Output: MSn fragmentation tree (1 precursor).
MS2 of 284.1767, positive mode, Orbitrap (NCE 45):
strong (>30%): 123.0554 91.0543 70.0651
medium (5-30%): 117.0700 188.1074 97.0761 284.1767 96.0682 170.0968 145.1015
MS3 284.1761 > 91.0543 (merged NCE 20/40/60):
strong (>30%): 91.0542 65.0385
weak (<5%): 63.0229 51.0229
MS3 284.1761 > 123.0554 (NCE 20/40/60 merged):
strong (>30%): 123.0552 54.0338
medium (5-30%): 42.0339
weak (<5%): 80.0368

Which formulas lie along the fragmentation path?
C17H22N3O+ -(C10H15N3O)-> C7H7+
C17H22N3O+ -(C11H15N)-> C6H7N2O+
Adduct: [M+H]+
Formula: C17H21N3O
Smiles: Cc1cc(C(=O)N2CCCC2Cc2ccccc2)n(C)n1
